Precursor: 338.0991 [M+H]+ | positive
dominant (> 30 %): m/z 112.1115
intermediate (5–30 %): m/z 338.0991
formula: C15H19N3O2S2
smiles: CC1CCN(Cc2nnc(SCC(=O)c3cccs3)o2)CC1
instrument: Orbitrap ID-X
collision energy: 15% (normalized)
